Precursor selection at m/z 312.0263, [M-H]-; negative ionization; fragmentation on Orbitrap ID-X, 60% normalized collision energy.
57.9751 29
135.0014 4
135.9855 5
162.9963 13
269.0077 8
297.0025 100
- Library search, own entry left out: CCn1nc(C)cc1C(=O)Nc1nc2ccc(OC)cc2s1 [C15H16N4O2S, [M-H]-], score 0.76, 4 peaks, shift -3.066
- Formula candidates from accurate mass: C15H11N3OS2 (-2.5 ppm), C11H8FN3O7 (-3.4 ppm), C7H4F5N7O2 (-3.5 ppm); 39 CHNOPSFCl formulas within 5 ppm
- Elemental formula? C15H11N3OS2
- Which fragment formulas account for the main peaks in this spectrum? 297.0025 C14H7N3OS2-, 162.9963 C7H3N2OS-, 135.0014 C6H3N2S-
- Based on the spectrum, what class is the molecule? Organoheterocyclic compounds / Benzothiazoles
- What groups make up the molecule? methoxy, benzene ring, thiazole
- Translate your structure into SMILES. COc1ccc2nc(Nc3nc4ccccc4s3)sc2c1
